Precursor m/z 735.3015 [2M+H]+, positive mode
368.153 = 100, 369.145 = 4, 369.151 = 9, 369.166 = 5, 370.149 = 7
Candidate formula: C19H21N5OS. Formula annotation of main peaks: 368.153 C19H22N5OS+. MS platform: Bruker timsTOF Pro 2. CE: 20 eV. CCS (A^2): 273.0.
